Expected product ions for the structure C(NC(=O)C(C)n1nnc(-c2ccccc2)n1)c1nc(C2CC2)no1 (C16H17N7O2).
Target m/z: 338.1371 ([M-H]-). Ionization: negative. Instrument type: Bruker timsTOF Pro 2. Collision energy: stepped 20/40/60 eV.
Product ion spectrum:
(338.1378,0.05);(145.0519,1.00);(117.0461,0.57);(98.0127,0.04);(97.0047,0.11);(89.0401,0.13)
